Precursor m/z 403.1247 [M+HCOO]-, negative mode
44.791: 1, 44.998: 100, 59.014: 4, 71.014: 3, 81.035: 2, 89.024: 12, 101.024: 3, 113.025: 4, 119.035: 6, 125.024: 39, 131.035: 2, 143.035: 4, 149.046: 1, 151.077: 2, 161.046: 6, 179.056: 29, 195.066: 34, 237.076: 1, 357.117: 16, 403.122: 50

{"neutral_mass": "358.1264", "formula": "C16H22O9", "fragments": "195.066 C10H11O4-, 179.056 C6H11O6-, 125.024 C6H5O3-, 89.024 C3H5O3-, 44.998 CHO2-", "class": "Organooxygen compounds / Carbohydrates and carbohydrate conjugates", "smiles": "C=CC1C(OC2OC(CO)C(O)C(O)C2O)OC=C2C(=O)OCCC21", "name": "Sweroside", "instrument": "Orbitrap ID-X", "collision_energy": "NCE 15"}
